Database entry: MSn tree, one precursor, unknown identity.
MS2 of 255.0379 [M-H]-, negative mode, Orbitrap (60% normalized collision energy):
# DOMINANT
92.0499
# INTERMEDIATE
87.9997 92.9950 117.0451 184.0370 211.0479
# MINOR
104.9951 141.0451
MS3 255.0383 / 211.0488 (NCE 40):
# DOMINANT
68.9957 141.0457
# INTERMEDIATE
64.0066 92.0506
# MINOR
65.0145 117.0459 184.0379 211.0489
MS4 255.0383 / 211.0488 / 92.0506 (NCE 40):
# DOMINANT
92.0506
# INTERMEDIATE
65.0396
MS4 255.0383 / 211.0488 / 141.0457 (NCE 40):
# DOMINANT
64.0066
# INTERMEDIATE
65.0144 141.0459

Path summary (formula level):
C11H6F3N2O2-, minus CO2 gives C10H6F3N2-, minus CHF3 gives C9H5N2-
Deduce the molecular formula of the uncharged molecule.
C11H7F3N2O2
Resolved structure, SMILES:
O=C(O)c1cnn(-c2ccccc2)c1C(F)(F)F
